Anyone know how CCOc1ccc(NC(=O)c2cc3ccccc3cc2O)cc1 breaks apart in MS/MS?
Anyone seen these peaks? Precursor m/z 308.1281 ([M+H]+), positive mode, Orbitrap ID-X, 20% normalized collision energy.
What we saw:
• 136.0757 — 27 C8H10NO+
• 138.0912 — 44 C8H12NO+
• 145.0647 — 66 C10H9O+
• 171.0441 — 263 C11H7O2+
• 290.1176 — 45 C19H16NO2+
• 308.1280 — 999 C19H18NO3+
